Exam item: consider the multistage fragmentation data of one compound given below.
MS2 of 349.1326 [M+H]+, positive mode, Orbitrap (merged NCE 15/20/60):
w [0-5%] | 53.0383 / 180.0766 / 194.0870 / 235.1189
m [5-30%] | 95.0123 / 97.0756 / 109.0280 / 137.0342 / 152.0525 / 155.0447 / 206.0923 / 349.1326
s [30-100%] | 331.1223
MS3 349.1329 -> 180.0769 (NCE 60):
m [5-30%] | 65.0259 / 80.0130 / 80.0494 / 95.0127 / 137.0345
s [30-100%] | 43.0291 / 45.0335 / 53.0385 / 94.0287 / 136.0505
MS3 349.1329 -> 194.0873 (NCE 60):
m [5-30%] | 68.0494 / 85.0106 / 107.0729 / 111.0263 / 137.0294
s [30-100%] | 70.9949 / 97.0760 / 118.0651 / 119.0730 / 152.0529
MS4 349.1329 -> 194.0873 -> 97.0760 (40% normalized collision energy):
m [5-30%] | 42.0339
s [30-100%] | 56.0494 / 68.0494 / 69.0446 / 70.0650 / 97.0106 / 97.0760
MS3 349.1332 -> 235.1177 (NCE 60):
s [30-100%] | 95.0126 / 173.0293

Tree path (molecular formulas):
C16H21N4O3S+ -(C8H11NOS)-> C8H10N3O2+
C16H21N4O3S+ -(C6H7N2O3)-> C10H14N2S+ -(C5H5S)-> C5H9N2+
C16H21N4O3S+ -(C5H6OS)-> C11H15N4O2+
formula: C16H20N4O3S
smiles: Cn1nc(C(=O)N2CCN(CC(O)c3cccs3)CC2)ccc1=O
